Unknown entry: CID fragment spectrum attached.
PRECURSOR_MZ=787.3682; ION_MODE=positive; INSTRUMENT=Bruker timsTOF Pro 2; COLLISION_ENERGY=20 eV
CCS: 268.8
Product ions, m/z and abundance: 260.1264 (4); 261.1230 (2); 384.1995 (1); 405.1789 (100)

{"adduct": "[2M+Na]+", "fragments": "405.1789 C22H26N2NaO4+", "formula": "C22H26N2O4", "smiles": "CCN(CC(=O)Nc1ccccc1OC)C(=O)C1CCCc2c(O)cccc21"}
